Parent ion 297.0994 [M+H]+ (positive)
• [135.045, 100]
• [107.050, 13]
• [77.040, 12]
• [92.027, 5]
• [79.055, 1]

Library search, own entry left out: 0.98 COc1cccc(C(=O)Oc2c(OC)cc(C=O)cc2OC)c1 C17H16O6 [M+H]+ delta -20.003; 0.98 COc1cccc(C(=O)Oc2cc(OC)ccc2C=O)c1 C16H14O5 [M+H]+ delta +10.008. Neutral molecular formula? C15H12N4O3. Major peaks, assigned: 135.045 C8H7O2+, 107.050 C7H7O+, 77.040 C6H5+. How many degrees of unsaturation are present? 12. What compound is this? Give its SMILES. COc1ccc(C(=O)Oc2ccc(-n3cnnn3)cc2)cc1. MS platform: Bruker timsTOF Pro 2. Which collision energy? 40 eV. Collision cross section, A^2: 179.5.
